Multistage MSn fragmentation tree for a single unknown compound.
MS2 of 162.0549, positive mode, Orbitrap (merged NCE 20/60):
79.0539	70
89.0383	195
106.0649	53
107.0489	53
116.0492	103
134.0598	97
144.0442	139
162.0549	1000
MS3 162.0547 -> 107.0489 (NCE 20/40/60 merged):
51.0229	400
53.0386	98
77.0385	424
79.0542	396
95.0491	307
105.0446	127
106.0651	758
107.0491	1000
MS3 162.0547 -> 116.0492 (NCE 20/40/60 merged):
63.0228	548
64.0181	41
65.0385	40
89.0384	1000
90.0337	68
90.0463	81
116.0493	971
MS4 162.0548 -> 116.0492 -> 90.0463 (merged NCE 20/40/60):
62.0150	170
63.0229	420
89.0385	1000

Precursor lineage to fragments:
C9H8NO2+ -(C2HNO)-> C7H7O+
C9H8NO2+ -(CH2O2)-> C8H6N+ -(CN)-> C7H6+
Adduct: [M+H]+
Formula: C9H7NO2
Class: Organoheterocyclic compounds / Quinolines and derivatives
Smiles: Oc1cnc2c(O)cccc2c1
Name: Jineol
